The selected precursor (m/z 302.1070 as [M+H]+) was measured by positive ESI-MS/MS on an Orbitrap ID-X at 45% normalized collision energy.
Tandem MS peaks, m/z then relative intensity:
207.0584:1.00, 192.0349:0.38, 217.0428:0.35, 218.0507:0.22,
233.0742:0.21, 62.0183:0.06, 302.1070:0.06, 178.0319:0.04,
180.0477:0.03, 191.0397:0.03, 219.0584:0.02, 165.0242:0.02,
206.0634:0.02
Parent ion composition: C14H16N5OS+
Determine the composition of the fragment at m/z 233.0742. C12H13N2OS+
Elemental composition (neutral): C14H15N5OS
Which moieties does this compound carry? methoxy; aniline nitrogen; benzene ring; thiazole
Inferred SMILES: s1c(N2CC(n3nccn3)C2)nc2c(OC)ccc(C)c12
